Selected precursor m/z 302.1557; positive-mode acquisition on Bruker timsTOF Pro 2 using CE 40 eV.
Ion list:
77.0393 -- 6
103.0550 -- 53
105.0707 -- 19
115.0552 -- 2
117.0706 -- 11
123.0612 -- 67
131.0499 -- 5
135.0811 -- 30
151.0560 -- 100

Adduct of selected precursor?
[M+H]+
Candidate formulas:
C9H23N3O8 (-0.3 ppm), C10H22ClF2N5O (+1.1 ppm), C18H20FNO2 (+2.0 ppm), C12H22F3NO4 (-5.5 ppm), C11H25F2N3S2 (+8.7 ppm); 25 CHNOPSFCl formulas within 10 ppm
Predicted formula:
C18H20FNO2
Translate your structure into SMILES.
CC(NC1CCOc2c(F)cccc21)c1cccc(CO)c1
What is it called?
[3-(1-{[(4R)-8-fluoro-3,4-dihydro-2H-1-benzopyran-4-yl]amino}ethyl)phenyl]methanol
